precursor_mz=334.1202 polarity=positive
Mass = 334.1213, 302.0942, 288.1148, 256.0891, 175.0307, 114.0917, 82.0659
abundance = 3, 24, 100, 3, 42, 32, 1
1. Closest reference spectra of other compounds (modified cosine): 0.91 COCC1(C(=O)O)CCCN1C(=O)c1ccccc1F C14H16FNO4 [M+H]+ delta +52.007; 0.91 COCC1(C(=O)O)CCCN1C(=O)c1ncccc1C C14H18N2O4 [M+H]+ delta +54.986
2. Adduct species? [M+H]+
3. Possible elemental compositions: C16H16FN3O4 (+1.3 ppm), C9H24N3O6PS (+1.7 ppm), C13H20FN3O4S (-8.8 ppm); 67 CHNOPSFCl formulas within 10 ppm
4. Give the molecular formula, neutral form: C16H16FN3O4
5. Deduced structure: COCC1(C(=O)O)CCCN1C(=O)c1cc(F)cc2nccnc12
6. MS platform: Bruker timsTOF Pro 2
7. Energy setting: 20 eV
8. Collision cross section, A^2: 170.3
